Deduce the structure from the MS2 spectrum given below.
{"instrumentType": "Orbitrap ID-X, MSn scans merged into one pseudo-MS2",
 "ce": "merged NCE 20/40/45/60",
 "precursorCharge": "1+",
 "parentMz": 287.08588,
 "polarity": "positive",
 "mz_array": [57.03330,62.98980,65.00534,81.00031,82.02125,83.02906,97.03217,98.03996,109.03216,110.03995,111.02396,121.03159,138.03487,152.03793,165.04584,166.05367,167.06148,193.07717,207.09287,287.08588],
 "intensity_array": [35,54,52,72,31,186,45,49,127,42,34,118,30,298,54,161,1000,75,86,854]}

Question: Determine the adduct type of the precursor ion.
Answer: [M+H]+
Question: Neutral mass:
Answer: 286.0787
Question: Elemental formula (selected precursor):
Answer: C12H16FN2O3S+
Question: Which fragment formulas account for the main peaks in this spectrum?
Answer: 207.09287 C11H12FN2O+; 193.07717 C10H10FN2O+; 167.06148 C8H8FN2O+; 165.04584 C8H6FN2O+; 121.03159 C4H9O2S+; 109.03216 C3H9O2S+; 81.00031 CH5O2S+; 62.98980 CH3OS+
Question: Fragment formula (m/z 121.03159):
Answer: C4H9O2S+
Question: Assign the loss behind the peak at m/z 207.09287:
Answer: CH4O2S
Question: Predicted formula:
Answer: C12H15FN2O3S
Question: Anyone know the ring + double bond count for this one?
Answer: 6
Question: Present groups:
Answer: sulfone, benzene ring, aryl fluoride
Question: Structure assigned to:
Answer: 4-fluoro-N-(1-methanesulfonylpropan-2-yl)-N-methyl-1,3-benzoxazol-2-amine
Question: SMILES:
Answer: CC(CS(C)(=O)=O)N(C)c1nc2c(F)cccc2o1
